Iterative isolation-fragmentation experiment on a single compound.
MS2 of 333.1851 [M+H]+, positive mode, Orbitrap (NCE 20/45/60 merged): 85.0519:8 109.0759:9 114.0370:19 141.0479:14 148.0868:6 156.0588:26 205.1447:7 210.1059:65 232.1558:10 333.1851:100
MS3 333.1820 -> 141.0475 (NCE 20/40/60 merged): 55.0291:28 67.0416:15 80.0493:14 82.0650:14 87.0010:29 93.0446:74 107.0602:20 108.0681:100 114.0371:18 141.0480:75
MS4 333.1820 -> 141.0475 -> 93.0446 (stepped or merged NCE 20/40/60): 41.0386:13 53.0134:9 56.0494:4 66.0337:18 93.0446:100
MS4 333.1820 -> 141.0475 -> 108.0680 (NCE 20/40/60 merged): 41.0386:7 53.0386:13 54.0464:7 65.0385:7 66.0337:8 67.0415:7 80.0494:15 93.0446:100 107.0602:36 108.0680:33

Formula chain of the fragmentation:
C16H25N6S+ -(C10H16N4)-> C6H9N2S+ -(CH4S)-> C5H5N2+
C16H25N6S+ -(C10H16N4)-> C6H9N2S+ -(HS)-> C6H8N2+
Formula: C16H24N6S
Smiles: Cc1cnc(N(C)C2CCCN(c3nc(C(C)C)ns3)C2)nc1
